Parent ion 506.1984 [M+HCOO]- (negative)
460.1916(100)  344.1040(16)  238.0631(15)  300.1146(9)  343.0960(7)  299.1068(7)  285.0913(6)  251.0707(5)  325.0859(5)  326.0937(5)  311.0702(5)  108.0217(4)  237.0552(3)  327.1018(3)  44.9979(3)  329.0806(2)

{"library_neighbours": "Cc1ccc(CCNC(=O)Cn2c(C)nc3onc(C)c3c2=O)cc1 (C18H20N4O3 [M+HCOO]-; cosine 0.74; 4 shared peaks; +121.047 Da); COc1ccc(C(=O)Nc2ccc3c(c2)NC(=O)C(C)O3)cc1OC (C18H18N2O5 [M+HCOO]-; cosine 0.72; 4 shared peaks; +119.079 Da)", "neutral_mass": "461.2002", "formula": "C28H28FNO4", "neutral_losses": "CH2O2 (formic acid from the adduct) to 460.1916", "class": "Hydroxyflavonoids", "smiles": "CC1=C(c2cccc(O)c2)C(c2ccc(OCCN3CC(CF)C3)cc2)Oc2ccc(O)cc21", "instrument": "Orbitrap ID-X, MSn scans merged into one pseudo-MS2", "collision_energy": "stepped or merged NCE 15/20/40/60"}
